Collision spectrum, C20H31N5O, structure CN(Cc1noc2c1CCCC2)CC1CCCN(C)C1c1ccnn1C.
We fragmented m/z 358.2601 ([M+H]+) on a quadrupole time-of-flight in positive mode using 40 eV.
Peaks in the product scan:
high [> 30 %]: 136.0763 [C8H10NO+]	179.1185 [C10H15N2O+]. mid [5–30 %]: 108.0818 [C7H10N+]. low [≤ 5 %]: 79.0554 [C6H7+]	81.0708 [C6H9+]	138.0926 [C8H12NO+].
